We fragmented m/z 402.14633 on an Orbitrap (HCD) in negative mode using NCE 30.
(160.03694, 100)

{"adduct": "[M-H]-", "formula": "C18H24F3N3O2S", "smiles": "FC(F)(F)c1ccccc1NC(=O)NCC1(N2CCOCC2)CCSCC1"}
